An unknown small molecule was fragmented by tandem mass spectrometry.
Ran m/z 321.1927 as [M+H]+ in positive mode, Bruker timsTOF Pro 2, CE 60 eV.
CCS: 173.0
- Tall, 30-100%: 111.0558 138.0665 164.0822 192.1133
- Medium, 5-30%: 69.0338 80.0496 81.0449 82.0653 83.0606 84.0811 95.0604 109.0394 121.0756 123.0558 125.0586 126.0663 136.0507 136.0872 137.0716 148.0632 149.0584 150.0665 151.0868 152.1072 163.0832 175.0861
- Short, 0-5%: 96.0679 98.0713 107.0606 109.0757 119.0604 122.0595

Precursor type [M+H]+; M(neutral) = 321.1927 - 1.0073 = 320.1854 Da.
Neutral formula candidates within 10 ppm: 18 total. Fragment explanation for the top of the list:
C16H24N4O3 +1.8 ppm, 100%
C14H29N2O4P -3.3 ppm, 73%
C14H21FN8 -5.9 ppm, 72%
C9H21FN10O2 +6.6 ppm, 71%
C16H24F4N2 -6.7 ppm, 73%
m/z 111.0558 cannot arise from C16H24F4N2, but from C16H24N4O3 it is readily C5H7N2O+.
Note: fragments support C16H24N4O3 best. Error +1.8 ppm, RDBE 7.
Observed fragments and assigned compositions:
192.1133 C10H14N3O+, loss of C6H11NO2
164.0822 C8H10N3O+, loss of C8H15NO2
150.0665 C7H8N3O+, loss of C9H17NO2
138.0665 C6H8N3O+, loss of C10H17NO2
126.0663 C5H8N3O+, loss of C11H17NO2
111.0558 C5H7N2O+, loss of C11H18N2O2
84.0811 C5H10N+, loss of C11H15N3O3; tetrahydropyridinium (piperidine type)
Candidate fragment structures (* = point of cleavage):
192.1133 *C1CCCN(c2nccn(C)c2=O)C1
126.0663 *N(*)c1nccn(C)c1=O
111.0558 *c1nccn(C)c1=O
84.0811 *C1CCCN(*)C1
Conclusion: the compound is CC1OCCC1C(=O)NC1CCCN(c2nccn(C)c2=O)C1, formula C16H24N4O3.
